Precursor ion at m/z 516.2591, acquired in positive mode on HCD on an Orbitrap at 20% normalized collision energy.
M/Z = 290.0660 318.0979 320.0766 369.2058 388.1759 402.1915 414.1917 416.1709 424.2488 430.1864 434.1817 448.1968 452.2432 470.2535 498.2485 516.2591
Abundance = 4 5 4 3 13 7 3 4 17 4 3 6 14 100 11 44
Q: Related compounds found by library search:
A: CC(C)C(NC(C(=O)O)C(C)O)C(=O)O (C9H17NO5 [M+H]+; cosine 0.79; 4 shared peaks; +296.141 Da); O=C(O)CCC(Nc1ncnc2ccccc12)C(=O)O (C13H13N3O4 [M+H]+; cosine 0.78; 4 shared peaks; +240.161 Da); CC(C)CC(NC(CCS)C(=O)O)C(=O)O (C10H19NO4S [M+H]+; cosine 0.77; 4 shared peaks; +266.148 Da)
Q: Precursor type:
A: [M+H]+
Q: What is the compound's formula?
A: C28H37NO8
Q: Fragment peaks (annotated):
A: 498.2485 C28H36NO7+, 470.2535 C27H36NO6+, 452.2432 C27H34NO5+, 424.2488 C26H34NO4+, 388.1759 C21H26NO6+
Q: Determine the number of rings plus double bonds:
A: 11
Q: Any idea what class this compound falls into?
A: Organic acids and derivatives > Carboxylic acids and derivatives > Amino acids, peptides, and analogues
Q: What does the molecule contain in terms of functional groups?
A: carboxylic acid; lactam; phenol; alcohol; benzene ring; prenyl
Q: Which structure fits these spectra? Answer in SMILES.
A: CC(C)=CCCC(C)=CCCC1(C)Oc2c(c(O)cc3c2CN(C(CCC(=O)O)C(=O)O)C3=O)CC1O
